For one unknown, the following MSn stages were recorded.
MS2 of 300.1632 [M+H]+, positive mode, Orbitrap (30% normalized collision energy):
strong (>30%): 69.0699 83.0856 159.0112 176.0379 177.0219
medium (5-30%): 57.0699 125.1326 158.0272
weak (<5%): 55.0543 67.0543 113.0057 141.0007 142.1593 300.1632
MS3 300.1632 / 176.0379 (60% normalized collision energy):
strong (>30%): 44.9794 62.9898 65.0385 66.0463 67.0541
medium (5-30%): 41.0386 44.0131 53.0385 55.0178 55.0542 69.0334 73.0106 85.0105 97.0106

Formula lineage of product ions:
C15H26NO3S+, minus C9H16 gives C6H10NO3S+
{"formula": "C15H25NO3S", "smiles": "CCC(NC(=O)CC1C=CS(=O)(=O)C1)C1CCCCC1"}
